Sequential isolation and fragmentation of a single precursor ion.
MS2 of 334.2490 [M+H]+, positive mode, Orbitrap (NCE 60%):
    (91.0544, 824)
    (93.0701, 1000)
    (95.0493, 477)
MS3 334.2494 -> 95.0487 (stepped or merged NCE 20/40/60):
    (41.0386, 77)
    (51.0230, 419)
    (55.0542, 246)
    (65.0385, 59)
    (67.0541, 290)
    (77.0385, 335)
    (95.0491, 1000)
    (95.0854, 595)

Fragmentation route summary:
C19H32N3O2+ -(C13H25N3O)-> C6H7O+
{"formula": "C19H31N3O2", "smiles": "CC(C)CCn1ncc(NC(=O)C2CC23CCOCC3)c1C(C)C"}
